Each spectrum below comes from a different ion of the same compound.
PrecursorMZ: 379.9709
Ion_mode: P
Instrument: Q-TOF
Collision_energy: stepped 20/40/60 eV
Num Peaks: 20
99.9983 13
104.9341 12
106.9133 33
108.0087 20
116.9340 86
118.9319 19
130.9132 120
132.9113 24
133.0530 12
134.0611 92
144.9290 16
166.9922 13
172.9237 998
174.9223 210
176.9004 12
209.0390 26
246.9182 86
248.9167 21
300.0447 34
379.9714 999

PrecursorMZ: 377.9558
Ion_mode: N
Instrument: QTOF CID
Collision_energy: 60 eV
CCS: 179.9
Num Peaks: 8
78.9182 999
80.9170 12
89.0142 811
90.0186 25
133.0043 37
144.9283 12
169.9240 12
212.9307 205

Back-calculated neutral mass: 378.9636 from 379.9709 as [M+H]+; 378.9631 from 377.9558 as [M-H]-.
Formula	C14H10BrN3O3S
Fragments	from the [M-H]- precursor, 78.9182 Br-
Smiles	COc1ccc(-c2nsc(NC(=O)c3ccoc3Br)n2)cc1
